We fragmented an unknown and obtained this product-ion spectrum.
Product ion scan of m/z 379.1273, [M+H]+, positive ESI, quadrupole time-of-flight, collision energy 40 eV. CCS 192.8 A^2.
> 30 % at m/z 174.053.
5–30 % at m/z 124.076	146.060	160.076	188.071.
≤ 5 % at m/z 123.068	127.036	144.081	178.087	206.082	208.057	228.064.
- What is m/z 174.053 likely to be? C8H7F3N+
- Chemical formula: C19H17F3N2O3
- DBE: 11
- Give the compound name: N-(2-hydroxy-4-methylphenyl)-5-oxo-1-[3-(trifluoromethyl)phenyl]pyrrolidine-3-carboxamide
- Canonical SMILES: Cc1ccc(NC(=O)C2CC(=O)N(c3cccc(C(F)(F)F)c3)C2)c(O)c1
